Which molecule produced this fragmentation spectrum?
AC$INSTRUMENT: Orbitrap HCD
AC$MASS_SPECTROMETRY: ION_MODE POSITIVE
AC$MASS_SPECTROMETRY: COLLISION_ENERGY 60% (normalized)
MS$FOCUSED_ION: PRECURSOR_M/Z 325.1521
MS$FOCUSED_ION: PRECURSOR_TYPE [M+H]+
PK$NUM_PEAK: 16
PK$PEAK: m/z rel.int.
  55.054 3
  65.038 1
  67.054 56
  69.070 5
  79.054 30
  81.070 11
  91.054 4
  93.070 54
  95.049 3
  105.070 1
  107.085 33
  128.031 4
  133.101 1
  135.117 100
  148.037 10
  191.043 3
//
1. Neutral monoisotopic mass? 324.1449
2. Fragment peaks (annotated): 135.117 C10H15+, 107.085 C8H11+, 93.070 C7H9+
3. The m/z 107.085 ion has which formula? C8H11+
4. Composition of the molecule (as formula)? C17H19F3N2O
5. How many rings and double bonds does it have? 8
6. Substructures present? urea, benzene ring, aryl fluoride
7. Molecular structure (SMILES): O=C(Nc1ccc(F)c(F)c1F)NC12CC3CC(CC(C3)C1)C2
